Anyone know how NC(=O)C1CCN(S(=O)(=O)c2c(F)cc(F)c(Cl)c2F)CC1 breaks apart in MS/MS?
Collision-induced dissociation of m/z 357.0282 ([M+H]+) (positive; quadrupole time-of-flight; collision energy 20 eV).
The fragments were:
mz[357.0280]=3 mz[340.0028]=14 mz[312.0079]=100 mz[257.9608]=7
